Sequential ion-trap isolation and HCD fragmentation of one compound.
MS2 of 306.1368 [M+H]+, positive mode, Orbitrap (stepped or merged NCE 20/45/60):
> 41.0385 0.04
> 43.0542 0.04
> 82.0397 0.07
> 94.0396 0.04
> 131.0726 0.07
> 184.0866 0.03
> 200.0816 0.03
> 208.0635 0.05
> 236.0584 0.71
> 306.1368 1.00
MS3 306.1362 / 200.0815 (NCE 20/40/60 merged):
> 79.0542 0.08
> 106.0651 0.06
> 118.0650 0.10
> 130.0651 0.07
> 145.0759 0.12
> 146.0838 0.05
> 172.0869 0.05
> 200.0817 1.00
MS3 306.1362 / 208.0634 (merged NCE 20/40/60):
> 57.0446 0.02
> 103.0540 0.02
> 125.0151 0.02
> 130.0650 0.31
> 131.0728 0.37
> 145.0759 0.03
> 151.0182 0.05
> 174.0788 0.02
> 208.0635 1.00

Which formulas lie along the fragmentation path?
C16H21ClN3O+, minus C5H11Cl gives C11H10N3O+
C16H21ClN3O+, minus C6H10O gives C10H11ClN3+
FORMULA: C16H20ClN3O
SMILES: Cc1c(Cl)cccc1-n1ccnc(NCCC(C)C)c1=O
